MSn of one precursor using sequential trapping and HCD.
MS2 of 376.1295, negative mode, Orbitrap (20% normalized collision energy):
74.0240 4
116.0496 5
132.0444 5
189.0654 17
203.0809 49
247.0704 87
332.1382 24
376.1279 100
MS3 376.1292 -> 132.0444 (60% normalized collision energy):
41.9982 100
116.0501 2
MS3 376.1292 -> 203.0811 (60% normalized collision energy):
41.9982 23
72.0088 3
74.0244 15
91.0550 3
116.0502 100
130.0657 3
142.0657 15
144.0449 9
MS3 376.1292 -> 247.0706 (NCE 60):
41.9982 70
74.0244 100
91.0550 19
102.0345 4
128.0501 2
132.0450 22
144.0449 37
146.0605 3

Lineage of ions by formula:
C21H18N3O4- -(C13H12N2O3)-> C8H6NO-
C21H18N3O4- -(C10H7NO2)-> C11H11N2O2-
C21H18N3O4- -(C9H7N)-> C12H11N2O4-
{"adduct": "[M-H]-", "formula": "C21H19N3O4", "smiles": "O=C(CN1Cc2ccccc2C1=O)NC(Cc1c[nH]c2ccccc12)C(=O)O"}
